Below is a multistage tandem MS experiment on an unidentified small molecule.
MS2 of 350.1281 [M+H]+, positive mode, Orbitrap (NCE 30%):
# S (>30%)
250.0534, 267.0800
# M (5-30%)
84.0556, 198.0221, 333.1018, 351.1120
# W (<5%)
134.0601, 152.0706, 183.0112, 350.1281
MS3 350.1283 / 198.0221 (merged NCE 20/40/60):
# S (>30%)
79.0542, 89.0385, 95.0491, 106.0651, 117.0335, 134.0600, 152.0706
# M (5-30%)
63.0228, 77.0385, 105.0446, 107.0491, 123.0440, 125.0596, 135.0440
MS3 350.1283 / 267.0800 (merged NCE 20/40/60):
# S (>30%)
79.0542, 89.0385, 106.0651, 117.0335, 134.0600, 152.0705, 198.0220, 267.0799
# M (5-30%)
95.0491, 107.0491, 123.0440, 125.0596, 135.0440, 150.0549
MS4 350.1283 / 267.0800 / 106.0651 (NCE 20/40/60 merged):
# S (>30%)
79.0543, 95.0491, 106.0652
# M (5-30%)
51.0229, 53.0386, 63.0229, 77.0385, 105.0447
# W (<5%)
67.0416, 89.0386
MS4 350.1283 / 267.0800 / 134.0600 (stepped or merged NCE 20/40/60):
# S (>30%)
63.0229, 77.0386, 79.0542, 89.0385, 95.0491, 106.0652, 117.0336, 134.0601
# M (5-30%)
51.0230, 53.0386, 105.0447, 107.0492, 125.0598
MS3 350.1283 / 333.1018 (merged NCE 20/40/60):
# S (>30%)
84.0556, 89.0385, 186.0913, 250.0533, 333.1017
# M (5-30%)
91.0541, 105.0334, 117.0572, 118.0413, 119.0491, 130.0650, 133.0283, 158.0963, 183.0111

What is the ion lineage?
C15H20N5O3S+, minus C7H12N4 gives C8H8NO3S+
C15H20N5O3S+, minus C3H5N3 gives C12H15N2O3S+, minus C5H7NO3S gives C7H8N+
C15H20N5O3S+, minus C3H5N3 gives C12H15N2O3S+, minus C4H7NO2S gives C8H8NO+
C15H20N5O3S+, minus H3N gives C15H17N4O3S+
- Provide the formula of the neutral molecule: C15H19N5O3S
- Structure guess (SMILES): S(=O)(=O)(c1ccc(C)c(C(N)=O)c1)N1CCCC1c1nncn1C
